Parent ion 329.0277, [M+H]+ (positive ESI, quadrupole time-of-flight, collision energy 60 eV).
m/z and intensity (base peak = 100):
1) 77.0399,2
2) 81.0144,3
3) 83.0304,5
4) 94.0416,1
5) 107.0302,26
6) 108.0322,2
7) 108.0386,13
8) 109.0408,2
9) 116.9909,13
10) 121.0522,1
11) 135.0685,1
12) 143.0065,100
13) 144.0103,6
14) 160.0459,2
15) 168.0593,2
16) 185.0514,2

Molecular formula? C12H10ClFN4O2S
What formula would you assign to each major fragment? 143.0065 C7H5ClF+, 108.0386 C7H5F+, 107.0302 C7H4F+
SMILES: Cn1cc(C#N)c(NS(=O)(=O)Cc2ccc(Cl)c(F)c2)n1
